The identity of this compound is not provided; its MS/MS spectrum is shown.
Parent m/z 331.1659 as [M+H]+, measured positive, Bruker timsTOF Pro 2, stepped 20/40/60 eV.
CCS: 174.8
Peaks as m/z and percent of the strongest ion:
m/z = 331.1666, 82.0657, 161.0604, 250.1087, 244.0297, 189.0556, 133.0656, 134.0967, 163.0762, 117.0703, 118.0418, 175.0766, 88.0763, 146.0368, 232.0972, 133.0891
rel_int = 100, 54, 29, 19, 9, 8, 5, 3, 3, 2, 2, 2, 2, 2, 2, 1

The [M+H]+ assignment implies a neutral mass of 331.1659 - 1.0073 = 330.1586 Da.
Searched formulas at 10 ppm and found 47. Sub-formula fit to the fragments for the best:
C11H22N8O2S -0.1 ppm, 87%
C9H24FN6O4P +1.7 ppm, 84%
C18H22N2O4 +2.0 ppm, 92%
C12H23N6O3P +5.1 ppm, 75%
Fragments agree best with C18H22N2O4, which has 9 rings plus double bonds and a +2.0 ppm error.
Diagnostic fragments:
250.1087 C13H16NO4+, loss of C5H7N
189.0556 C11H9O3+, loss of C7H14N2O
161.0604 C10H9O2+, loss of C8H14N2O2
133.0656 C9H9O+, loss of C9H14N2O3
82.0657 C5H8N+, loss of C13H15NO4
Each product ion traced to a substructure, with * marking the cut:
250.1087 *OCCN(*)C(=O)Cc1coc2cc(OC)ccc12
189.0556 *C(=O)Cc1coc2cc(OC)ccc12
161.0604 *Cc1coc2cc(OC)ccc12
133.0656 *Cc1coc2cc(*)ccc12
On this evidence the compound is 2-(6-methoxy-1-benzofuran-3-yl)-1-{6-oxa-2,9-diazaspiro[4.5]decan-9-yl}ethan-1-one (C18H22N2O4), SMILES COc1ccc2c(CC(=O)N3CCOC4(CCNC4)C3)coc2c1.
